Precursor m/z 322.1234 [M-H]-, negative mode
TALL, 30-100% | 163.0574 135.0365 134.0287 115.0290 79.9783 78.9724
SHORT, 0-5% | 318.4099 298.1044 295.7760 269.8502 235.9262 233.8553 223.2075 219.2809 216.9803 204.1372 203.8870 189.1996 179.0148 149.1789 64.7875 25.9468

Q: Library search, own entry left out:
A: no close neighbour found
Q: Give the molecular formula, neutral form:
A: C15H21N3O3S
Q: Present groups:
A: sulfonamide; urea; benzene ring; piperidine
Q: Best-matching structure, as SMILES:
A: NS(=O)(=O)C1CCCN(C(=O)NCC(=C)c2ccccc2)C1
Q: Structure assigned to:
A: N-(2-phenylprop-2-en-1-yl)-3-sulfamoylpiperidine-1-carboxamide
Q: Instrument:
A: Bruker timsTOF Pro 2
Q: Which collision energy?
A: 60 eV
Q: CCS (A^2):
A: 189.9
